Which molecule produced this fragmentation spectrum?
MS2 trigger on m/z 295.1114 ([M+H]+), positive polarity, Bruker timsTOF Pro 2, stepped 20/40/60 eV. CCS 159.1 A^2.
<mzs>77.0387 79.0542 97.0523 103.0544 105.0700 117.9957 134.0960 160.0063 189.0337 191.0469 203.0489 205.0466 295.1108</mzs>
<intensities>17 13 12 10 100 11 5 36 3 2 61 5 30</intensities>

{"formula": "C14H18N2O3S", "name": "N,3,5-trimethyl-N-[(2-methylphenyl)methyl]-1,2-oxazole-4-sulfonamide", "smiles": "Cc1ccccc1CN(C)S(=O)(=O)c1c(C)noc1C"}
